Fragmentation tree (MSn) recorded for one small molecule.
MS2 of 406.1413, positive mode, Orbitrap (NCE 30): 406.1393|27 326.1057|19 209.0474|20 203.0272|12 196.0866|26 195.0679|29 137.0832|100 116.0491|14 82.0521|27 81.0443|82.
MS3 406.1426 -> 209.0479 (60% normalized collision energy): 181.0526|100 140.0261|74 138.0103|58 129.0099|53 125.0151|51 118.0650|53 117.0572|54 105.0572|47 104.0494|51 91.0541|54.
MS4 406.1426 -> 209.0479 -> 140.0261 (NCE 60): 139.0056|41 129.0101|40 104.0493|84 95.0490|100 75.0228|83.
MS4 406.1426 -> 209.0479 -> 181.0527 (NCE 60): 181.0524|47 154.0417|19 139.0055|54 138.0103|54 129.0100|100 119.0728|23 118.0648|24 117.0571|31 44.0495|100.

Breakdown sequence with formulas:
C22H21ClN5O+ -(C12H11N3)-> C10H10ClN2O+ -(C3H3NO)-> C7H7ClN+
C22H21ClN5O+ -(C12H11N3)-> C10H10ClN2O+ -(CO)-> C9H10ClN2+
Ionization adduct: [M+H]+
Formula: C22H20ClN5O
Class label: Piperazines
Structure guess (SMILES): n1cc(CN2CCN(c3cccc(Cl)c3)C(=O)C2)n(Cc2ccc(C#N)cc2)c1
